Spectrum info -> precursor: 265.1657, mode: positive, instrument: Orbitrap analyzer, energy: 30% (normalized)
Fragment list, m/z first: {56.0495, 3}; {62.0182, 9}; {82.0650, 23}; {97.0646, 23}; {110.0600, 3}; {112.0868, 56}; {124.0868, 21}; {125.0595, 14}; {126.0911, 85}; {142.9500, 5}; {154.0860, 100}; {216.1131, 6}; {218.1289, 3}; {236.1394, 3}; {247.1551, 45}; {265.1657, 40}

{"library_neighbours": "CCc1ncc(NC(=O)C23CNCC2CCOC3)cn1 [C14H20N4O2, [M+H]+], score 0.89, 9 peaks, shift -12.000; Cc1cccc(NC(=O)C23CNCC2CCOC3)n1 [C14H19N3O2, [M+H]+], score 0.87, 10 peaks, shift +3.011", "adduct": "[M+H]+", "candidate_formulas": "C13H20N4O2 (-0.8 ppm), C13H28OS2 (+1.0 ppm), C8H21ClN8 (+2.5 ppm), C12H24O6 (+4.3 ppm)", "formula": "C13H20N4O2", "fragments": "247.1551 C13H19N4O+; 154.0860 C8H12NO2+; 126.0911 C7H12NO+; 125.0595 C7H9O2+; 124.0868 C6H10N3+; 112.0868 C5H10N3+; 97.0646 C6H9O+; 82.0650 C5H8N+", "rdbe": "6", "smiles": "Cc1c(NC(=O)C23CNCC2CCOC3)cnn1C"}
